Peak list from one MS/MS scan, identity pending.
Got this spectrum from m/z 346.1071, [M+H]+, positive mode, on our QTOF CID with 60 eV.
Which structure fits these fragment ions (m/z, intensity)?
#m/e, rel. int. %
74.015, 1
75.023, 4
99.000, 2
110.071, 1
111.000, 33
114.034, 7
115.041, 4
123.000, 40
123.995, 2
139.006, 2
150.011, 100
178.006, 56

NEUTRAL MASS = 345.0993
PRECURSOR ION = C16H17ClN5O2+
FRAGMENTS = 178.006 C9H5ClNO+; 150.011 C8H5ClN+; 111.000 C6H4Cl+; 75.023 C6H3+
FORMULA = C16H16ClN5O2
RDBE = 11
GROUPS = amide; benzene ring; aryl chloride
SMILES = N(Cc1n[nH]c(CC)n1)C(=O)c1c(-c2ccccc2Cl)noc1C
